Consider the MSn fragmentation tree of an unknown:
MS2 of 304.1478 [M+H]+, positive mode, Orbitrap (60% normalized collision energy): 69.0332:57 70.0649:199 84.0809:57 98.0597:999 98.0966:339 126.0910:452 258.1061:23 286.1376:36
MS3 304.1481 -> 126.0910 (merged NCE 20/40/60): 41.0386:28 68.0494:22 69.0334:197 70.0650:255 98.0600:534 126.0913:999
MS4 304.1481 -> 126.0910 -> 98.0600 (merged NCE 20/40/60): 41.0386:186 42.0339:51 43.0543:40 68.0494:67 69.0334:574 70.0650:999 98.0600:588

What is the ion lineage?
C16H22N3OS+ -(C9H10N2S)-> C7H12NO+ -(C2H4)-> C5H8NO+
1. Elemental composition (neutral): C16H21N3OS
2. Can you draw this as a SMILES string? CCc1cccc2sc(NCCCN3CCCC3=O)nc12
